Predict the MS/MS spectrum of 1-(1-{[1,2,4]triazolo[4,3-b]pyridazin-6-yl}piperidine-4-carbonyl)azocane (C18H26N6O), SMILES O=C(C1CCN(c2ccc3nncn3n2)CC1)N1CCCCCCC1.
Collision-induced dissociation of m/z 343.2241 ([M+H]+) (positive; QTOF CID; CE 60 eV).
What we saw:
DOMINANT, 30-100% at m/z 121.052 [C5H5N4+], 82.066 [C5H8N+], 148.062 [C6H6N5+], 202.109 [C10H12N5+].
INTERMEDIATE, 5-30% at m/z 174.078 [C8H8N5+], 80.050 [C5H6N+], 208.170 [C13H22NO+], 114.128 [C7H16N+].
